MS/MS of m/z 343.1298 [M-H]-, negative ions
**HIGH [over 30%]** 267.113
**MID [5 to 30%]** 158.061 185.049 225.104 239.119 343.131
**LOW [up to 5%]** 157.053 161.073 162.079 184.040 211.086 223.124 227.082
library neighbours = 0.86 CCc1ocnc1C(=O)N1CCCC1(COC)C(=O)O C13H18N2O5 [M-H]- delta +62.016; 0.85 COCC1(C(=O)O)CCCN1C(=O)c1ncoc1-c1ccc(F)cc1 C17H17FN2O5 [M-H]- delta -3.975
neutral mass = 344.1372
candidate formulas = C18H20N2O5 (-0.4 ppm), C13H24Cl2F2N4 (+7.2 ppm), C16H17FN6O2 (-7.6 ppm); 71 CHNOPSFCl formulas within 10 ppm
formula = C18H20N2O5
smiles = COCC1(C(=O)O)CCCN1C(=O)c1nc(C)oc1-c1ccccc1
instrument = Bruker timsTOF Pro 2
collision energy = 20/40/60 eV combined
ccs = 207.0
